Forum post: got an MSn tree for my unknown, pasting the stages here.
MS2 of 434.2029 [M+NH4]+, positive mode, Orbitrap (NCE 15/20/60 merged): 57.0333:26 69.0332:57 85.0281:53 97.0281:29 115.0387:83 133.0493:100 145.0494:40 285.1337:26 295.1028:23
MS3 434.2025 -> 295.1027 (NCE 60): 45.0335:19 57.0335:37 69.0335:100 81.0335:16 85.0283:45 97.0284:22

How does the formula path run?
C19H32NO10+ -(C8H13NO)-> C11H19O9+
{"formula": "C19H28O10", "class": "Carbohydrates and carbohydrate conjugates", "smiles": "OCC1(O)COC(OCC2OC(OCCc3ccccc3)C(O)C(O)C2O)C1O", "name": "Icariside D1"}
